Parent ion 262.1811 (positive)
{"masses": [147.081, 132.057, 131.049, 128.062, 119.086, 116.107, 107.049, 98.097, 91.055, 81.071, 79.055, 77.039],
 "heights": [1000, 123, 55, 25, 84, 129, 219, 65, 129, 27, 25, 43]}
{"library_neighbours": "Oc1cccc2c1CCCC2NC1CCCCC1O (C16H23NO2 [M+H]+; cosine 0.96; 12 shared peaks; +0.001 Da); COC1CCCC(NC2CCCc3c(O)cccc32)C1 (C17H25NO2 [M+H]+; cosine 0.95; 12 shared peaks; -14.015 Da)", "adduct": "[M+H]+", "formula": "C16H23NO2", "fragments": "147.081 C10H11O+, 107.049 C7H7O+, 91.055 C7H7+", "smiles": "Oc1ccc2c(c1)C(NC1CCCCC1O)CCC2", "instrument": "Bruker timsTOF Pro 2", "collision_energy": "20/40/60 eV combined", "ccs": "163.6"}
